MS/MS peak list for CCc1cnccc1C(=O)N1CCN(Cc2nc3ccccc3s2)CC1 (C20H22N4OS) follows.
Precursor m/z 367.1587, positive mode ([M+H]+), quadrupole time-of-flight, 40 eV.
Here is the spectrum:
S (30-100%):
134.060 [C8H8NO+]; 148.022 [C8H6NS+]; 232.145 [C13H18N3O+]
M (5-30%):
106.066 [C7H8N+]; 107.073 [C7H9N+]; 108.081 [C7H10N+]; 177.102 [C10H13N2O+]; 203.118 [C12H15N2O+]
W (0-5%):
98.084 [C5H10N2+]; 99.092 [C5H11N2+]; 136.022 [C7H6NS+]; 367.159 [C20H23N4OS+]
Collision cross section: 197.2
